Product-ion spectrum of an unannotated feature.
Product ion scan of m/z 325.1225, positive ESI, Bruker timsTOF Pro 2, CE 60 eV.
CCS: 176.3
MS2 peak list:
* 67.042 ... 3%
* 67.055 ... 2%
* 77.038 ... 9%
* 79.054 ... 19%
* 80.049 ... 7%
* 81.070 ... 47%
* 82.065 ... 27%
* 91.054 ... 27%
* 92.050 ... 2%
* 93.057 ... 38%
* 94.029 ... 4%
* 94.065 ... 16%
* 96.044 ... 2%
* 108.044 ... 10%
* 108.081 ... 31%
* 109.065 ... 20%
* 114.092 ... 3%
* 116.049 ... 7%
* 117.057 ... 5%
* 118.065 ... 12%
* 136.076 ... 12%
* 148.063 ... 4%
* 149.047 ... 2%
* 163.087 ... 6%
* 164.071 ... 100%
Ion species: [M+H]+. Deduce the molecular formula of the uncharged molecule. C15H20N2O4S. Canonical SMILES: CCc1nc(O)c(C(=O)N2CC(C3CS(=O)(=O)C3)C2)cc1C.
